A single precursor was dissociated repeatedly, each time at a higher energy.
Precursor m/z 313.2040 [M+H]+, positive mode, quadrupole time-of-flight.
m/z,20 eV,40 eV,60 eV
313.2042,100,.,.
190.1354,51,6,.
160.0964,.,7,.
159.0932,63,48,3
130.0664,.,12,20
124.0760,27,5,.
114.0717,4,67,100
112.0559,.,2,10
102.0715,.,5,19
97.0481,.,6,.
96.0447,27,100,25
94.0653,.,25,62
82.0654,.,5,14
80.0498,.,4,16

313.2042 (C15H26FN4O2+) is most intense at low collision energy but is overtaken by 114.0717 (C6H9FN+) at high collision energy.
Determine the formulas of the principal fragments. 190.1354 C8H17FN3O+, 159.0932 C7H12FN2O+, 130.0664 C6H9FNO+, 124.0760 C7H10NO+, 114.0717 C6H9FN+, 112.0559 C6H7FN+, 102.0715 C5H9FN+, 96.0447 C5H6NO+. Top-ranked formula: C15H25FN4O2. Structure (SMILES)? CCc1noc(C)c1CN(C)CC1CC(F)CN1CC(N)=O.
